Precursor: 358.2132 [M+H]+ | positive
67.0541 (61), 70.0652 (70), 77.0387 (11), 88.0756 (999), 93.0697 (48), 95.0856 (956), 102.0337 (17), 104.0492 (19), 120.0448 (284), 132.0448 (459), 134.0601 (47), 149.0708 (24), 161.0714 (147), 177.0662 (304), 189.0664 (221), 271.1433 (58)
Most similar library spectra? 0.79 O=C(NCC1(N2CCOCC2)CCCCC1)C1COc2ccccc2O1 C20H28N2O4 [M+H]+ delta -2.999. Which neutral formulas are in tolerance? C20H27N3O3 (+1.9 ppm), C20H27F4N (-5.7 ppm), C17H31N3O3S (-7.5 ppm), C18H26F3N3O (+8.8 ppm); 41 CHNOPSFCl formulas within 10 ppm. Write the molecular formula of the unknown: C20H27N3O3. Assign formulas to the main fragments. 132.0448 C8H6NO+; 95.0856 C7H11+; 88.0756 C4H10NO+. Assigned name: 2-(2-cyanophenoxy)-N-{[1-(morpholin-4-yl)cyclohexyl]methyl}acetamide. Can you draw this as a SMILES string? N#Cc1ccccc1OCC(=O)NCC1(N2CCOCC2)CCCCC1. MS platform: Bruker timsTOF Pro 2. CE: 40 eV. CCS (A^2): 182.4.
